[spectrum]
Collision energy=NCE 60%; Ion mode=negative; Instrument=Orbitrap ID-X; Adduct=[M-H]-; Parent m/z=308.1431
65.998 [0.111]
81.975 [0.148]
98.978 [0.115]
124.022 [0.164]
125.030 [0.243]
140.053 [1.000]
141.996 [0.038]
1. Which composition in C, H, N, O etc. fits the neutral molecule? C15H23N3O2S
2. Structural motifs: amide; lactam; thiazole
3. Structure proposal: CC(NC(=O)C1CCCC(=O)N1)c1nc(C(C)(C)C)cs1
4. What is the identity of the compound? (2R)-N-[1-(4-tert-butyl-1,3-thiazol-2-yl)ethyl]-6-oxopiperidine-2-carboxamide
